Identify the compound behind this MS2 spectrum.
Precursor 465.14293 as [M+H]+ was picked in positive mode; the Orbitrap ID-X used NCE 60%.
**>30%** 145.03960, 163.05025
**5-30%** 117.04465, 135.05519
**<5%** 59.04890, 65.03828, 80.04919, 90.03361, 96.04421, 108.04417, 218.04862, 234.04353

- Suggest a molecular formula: C23H21ClN6O3
- Give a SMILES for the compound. COCCOc1nc(-c2ccc(Cl)nc2)nc2c1CN(C(=O)c1ncn3ccccc13)CC2
- Assigned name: THPP-1
